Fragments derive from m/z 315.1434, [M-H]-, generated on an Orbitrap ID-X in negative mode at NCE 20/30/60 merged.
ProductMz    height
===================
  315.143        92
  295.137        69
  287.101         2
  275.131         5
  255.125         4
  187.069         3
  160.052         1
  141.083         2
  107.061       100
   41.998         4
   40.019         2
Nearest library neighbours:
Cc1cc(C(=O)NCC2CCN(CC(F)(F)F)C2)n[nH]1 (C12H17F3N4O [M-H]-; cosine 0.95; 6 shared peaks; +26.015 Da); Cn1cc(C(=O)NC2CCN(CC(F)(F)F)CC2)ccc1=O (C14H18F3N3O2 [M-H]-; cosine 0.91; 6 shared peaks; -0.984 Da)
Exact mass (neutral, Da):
316.1511
Candidate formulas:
C14H19F3N4O (-1.3 ppm), C11H26ClFN4OS (+2.2 ppm), C15H24O7 (-4.8 ppm); 21 CHNOPSFCl formulas within 5 ppm
Provide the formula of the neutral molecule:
C14H19F3N4O
Inferred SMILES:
Cc1ncc(C(=O)NC2CCCN(CC(F)(F)F)C2)c(C)n1
